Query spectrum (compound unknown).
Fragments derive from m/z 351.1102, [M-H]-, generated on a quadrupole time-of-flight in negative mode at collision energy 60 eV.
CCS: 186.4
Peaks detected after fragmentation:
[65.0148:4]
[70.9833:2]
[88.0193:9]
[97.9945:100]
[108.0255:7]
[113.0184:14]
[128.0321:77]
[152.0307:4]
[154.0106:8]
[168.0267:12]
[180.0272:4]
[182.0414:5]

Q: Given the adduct [M-H]-, what is the neutral mass? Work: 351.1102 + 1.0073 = 352.1175 Da.
formula_candidates=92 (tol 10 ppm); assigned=C16H18F2N4OS; error=+1.5 ppm; rdbe=9
Key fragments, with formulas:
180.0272 C9H4F2NO-, loss of C7H13N3S
168.0267 C8H4F2NO-, loss of C8H13N3S
154.0106 C7H2F2NO-, loss of C9H15N3S
128.0321 C6H4F2N-, loss of C10H13N3OS
113.0184 C4H5N2S-, loss of C12H12F2N2O
108.0255 C6H3FN-, loss of C10H14FN3OS
97.9945 C3H2N2S-, loss of C13H15F2N2O
88.0193 C6H2N-, loss of C10H15F2N3OS
65.0148 C3HN2-, loss of C13H16F2N2OS
The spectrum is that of N-(3,4-difluorophenyl)-3-[4-(1,3-thiazol-2-yl)piperazin-1-yl]propanamide, C16H18F2N4OS, SMILES O=C(CCN1CCN(c2nccs2)CC1)Nc1ccc(F)c(F)c1.
